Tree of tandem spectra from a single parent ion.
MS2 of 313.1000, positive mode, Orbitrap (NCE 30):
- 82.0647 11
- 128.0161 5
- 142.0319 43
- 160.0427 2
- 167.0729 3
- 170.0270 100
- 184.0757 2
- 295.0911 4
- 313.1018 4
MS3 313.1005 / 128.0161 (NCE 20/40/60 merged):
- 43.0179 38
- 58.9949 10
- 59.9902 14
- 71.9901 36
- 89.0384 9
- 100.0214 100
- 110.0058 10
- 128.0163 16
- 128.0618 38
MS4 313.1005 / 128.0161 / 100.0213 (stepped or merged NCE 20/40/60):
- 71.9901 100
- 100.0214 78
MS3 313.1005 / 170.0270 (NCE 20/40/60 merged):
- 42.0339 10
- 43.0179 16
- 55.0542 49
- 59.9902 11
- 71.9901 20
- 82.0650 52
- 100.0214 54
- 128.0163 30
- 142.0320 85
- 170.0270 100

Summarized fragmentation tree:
C17H17N2O2S+, minus C12H11NO gives C5H6NOS+, minus CO gives C4H6NS+
C17H17N2O2S+, minus C10H9N gives C7H8NO2S+
- Precursor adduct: [M+H]+
- Write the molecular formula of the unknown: C17H16N2O2S
- Candidate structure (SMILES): Cc1nc(SCC(=O)Nc2cccc3ccccc23)oc1C
